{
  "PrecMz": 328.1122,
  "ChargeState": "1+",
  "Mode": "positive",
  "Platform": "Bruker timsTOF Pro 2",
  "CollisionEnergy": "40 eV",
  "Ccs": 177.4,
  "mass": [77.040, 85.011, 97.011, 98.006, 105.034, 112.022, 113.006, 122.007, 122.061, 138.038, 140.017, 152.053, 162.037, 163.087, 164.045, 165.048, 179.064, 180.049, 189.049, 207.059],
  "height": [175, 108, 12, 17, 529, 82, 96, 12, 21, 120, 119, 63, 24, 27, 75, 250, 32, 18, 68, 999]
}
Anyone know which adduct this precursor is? [M+H]+. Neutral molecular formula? C17H17N3O2S. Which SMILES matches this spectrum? Cc1oncc1-c1csc(C(C)CNC(=O)c2ccccc2)n1.
